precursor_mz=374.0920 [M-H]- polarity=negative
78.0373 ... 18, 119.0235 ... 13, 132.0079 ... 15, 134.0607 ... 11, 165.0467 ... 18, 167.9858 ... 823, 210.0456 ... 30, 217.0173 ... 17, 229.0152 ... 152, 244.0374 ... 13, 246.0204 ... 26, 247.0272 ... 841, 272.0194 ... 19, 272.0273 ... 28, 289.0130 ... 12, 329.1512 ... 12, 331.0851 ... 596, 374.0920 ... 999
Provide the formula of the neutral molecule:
C18H18ClN3O4
Neutral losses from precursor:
CHNO (isocyanic acid) to 331.0851
List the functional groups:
amide, benzene ring, pyridine, aryl chloride
Give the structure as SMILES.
NC(=O)c1cccc(C(=O)Nc2cc(Cl)ccc2OCC2CCCO2)n1
MS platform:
Bruker timsTOF Pro 2
Collision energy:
stepped 20/40/60 eV
Collision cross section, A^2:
206.9
